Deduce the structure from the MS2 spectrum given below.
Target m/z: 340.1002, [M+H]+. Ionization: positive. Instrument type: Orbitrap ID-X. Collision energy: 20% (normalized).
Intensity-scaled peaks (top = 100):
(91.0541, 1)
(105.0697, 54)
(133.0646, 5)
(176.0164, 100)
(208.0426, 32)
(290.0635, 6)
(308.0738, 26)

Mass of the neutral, [M+H]+ basis: 340.1002 - 1.0073 = 339.0929 Da
Formula: C19H17NO3S, 0.0 ppm, RDBE 12 (one of 37 candidates at 5 ppm).
Product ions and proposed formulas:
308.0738 C18H14NO2S+, loss of methanol (CH4O)
290.0635 C18H12NOS+, loss of CH6O2
208.0426 C10H10NO2S+, loss of C9H8O
176.0164 C9H6NOS+, loss of C10H12O2
105.0697 C8H9+, loss of C11H9NO3S
Which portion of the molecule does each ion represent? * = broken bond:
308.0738 *C(=O)c1sc2ccccc2c1NC(=O)CCc1ccccc1
208.0426 *Nc1c(C(=O)OC)sc2ccccc12
105.0697 *CCc1ccccc1
Correct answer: COC(=O)c1sc2ccccc2c1NC(=O)CCc1ccccc1 with formula C19H17NO3S
